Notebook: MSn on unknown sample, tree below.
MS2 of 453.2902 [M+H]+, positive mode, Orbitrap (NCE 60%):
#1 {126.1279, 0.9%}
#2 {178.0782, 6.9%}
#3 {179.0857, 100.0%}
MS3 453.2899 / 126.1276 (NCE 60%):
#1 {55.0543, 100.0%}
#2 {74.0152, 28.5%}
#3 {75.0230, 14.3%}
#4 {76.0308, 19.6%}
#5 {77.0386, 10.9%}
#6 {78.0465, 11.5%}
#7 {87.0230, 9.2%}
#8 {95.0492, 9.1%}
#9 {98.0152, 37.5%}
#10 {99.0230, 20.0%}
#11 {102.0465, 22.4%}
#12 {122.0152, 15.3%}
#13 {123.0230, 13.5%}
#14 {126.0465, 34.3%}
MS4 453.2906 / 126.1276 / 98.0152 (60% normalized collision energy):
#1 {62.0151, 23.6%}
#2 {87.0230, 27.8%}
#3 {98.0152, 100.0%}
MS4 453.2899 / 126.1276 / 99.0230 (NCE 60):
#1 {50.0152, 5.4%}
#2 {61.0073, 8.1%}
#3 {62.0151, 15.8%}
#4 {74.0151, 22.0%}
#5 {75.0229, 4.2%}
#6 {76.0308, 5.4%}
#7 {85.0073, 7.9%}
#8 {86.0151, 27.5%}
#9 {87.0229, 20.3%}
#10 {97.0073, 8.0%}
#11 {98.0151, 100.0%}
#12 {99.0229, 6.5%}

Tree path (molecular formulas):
C31H37N2O+, minus C23H21NO gives C8H16N+, minus H14N gives C8H2+
C31H37N2O+, minus C23H21NO gives C8H16N+, minus H13N gives C8H3+
Question: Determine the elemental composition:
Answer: C31H36N2O
Question: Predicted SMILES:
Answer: c12ccccc1Cc1cc(CN(C(=O)Nc3c(C)cc(C)cc3C)C3CCCCCC3)ccc1-2
